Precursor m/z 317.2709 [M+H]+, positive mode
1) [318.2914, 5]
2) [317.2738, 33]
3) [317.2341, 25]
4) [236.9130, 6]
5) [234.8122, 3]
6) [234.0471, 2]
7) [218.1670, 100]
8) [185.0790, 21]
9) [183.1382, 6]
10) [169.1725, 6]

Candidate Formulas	C16H33FN4O (-0.7 ppm), C19H32N4 (+2.9 ppm), C16H36N4S (-7.7 ppm); 5 CHNOPSFCl formulas within 10 ppm
Formula	C19H32N4
Fragments	218.1670 C13H20N3+, 169.1725 C10H21N2+
Smiles	CC1CCCCN1CCC1CCN(Cc2ccnc(N)c2)CC1
Instrument	Bruker timsTOF Pro 2
Collision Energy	20 eV
Ccs	254.9
